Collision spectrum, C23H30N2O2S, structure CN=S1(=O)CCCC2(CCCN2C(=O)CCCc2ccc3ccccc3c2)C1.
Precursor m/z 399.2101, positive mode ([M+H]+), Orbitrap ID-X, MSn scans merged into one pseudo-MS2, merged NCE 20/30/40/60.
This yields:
| m/z | rel. int. | ion |
|---|---|---|
| 399.2097 | 19 | C23H31N2O2S+ |
| 320.2009 | 54 | C22H26NO+ |
| 180.1383 | 100 | C11H18NO+ |
| 179.0856 | 28 | C14H11+ |
| 178.1227 | 13 | C11H16NO+ |
| 178.0777 | 24 | C14H10+ |
| 172.0791 | 18 | C8H14NOS+ |
| 141.0698 | 29 | C11H9+ |
| 138.0913 | 46 | C8H12NO+ |
| 124.1121 | 69 | C8H14N+ |
| 124.0756 | 58 | C7H10NO+ |
| 122.0964 | 91 | C8H12N+ |
| 109.0522 | 12 | C6H7NO+ |
| 96.0807 | 73 | C6H10N+ |
| 94.0651 | 28 | C6H8N+ |
| 83.0729 | 14 | C5H9N+ |
| 82.0651 | 11 | C5H8N+ |
| 81.0573 | 15 | C5H7N+ |
| 80.0494 | 15 | C5H6N+ |
| 65.0385 | 14 | C5H5+ |
